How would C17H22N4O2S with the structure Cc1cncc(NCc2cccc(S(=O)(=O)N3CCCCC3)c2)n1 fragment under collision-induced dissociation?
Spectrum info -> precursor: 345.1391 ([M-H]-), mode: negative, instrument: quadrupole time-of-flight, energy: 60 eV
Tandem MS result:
63.9634 25
64.9709 20
108.0567 15
118.0293 6
148.0436 100
150.0018 6
210.0651 5
212.0804 3
